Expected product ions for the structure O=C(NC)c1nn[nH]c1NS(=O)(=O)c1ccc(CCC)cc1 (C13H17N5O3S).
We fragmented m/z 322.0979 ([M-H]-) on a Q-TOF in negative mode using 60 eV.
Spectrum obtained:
63.962 | 25 <O2S->; 66.008 | 5 <C2N3->; 79.980 | 13 <H2NO2S->; 106.042 | 19; 119.087 | 100 <C9H11->; 130.055 | 2; 131.087 | 6; 134.098 | 15; 135.082 | 26; 138.016 | 4; 167.054 | 3 <C9H11OS->; 172.076 | 3; 183.048 | 31 <C9H11O2S->; 194.016 | 43; 198.059 | 7 <C9H12NO2S->; 223.054 | 6
Collision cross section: 176.9
